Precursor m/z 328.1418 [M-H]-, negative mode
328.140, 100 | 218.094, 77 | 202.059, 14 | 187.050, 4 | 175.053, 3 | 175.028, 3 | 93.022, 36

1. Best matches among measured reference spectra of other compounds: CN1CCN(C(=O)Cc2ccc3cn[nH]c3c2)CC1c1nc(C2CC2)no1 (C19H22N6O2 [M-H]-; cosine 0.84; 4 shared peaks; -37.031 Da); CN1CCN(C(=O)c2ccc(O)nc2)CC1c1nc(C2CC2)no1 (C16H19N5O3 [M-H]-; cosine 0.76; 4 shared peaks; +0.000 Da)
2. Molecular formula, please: C16H19N5O3
3. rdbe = 10
4. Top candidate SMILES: CN1CCN(C(=O)c2cncc(O)c2)CC1c1nc(C2CC2)no1
5. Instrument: Bruker timsTOF Pro 2
6. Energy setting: stepped 20/40/60 eV
7. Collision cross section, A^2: 189.3
